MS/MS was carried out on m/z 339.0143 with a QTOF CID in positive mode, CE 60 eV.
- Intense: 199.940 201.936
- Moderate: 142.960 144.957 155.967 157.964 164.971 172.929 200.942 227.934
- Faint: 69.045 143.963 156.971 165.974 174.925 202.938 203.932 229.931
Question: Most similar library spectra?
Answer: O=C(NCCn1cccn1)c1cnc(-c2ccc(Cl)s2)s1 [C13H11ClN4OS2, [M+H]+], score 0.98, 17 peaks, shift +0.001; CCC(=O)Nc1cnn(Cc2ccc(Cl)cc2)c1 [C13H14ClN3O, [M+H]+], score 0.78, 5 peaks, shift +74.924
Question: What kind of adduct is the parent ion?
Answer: [M+H]+
Question: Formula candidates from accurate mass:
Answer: C12H9F3O6S (-0.5 ppm), C13H11ClN4OS2 (+2.2 ppm), C8H16FO7PS2 (+3.3 ppm), C12H13Cl2FN2O2S (+3.4 ppm), C17H5F2N2O2P (+4.0 ppm); 125 CHNOPSFCl formulas within 10 ppm
Question: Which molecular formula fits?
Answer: C13H11ClN4OS2
Question: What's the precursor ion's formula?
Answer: C13H12ClN4OS2+
Question: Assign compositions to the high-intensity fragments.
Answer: 227.934 C8H3ClNOS2+; 199.940 C7H3ClNS2+; 164.971 C7H3NS2+; 69.045 C3H5N2+
Question: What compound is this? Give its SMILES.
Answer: O=C(NCCn1ccnc1)c1cnc(-c2ccc(Cl)s2)s1
Question: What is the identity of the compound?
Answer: 2-(5-chlorothiophen-2-yl)-N-[2-(1H-imidazol-1-yl)ethyl]-1,3-thiazole-5-carboxamide
